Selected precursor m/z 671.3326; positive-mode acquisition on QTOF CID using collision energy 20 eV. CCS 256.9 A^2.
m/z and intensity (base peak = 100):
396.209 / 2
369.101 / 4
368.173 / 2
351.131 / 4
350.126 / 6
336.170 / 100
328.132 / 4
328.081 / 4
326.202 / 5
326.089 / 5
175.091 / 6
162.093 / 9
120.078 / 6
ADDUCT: [2M+H]+
FORMULA: C20H21N3O2
SMILES: CC(=O)Nc1cccc(C(C)NCc2cc(-c3ccccc3)on2)c1
